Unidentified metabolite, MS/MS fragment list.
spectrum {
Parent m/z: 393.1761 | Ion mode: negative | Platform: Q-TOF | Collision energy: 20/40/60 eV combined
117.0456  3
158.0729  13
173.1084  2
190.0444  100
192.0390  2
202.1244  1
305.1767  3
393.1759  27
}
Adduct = [M-H]-
Precursor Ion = C22H25N4OS-
Fragments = 190.0444 C9H8N3S-, 158.0729 C9H8N3-
Formula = C22H26N4OS
Rdbe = 12
Groups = amide, thioether, benzene ring
Smiles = CCC(C)c1ccccc1NC(=O)C(C)Sc1nnc(C)n1-c1ccccc1
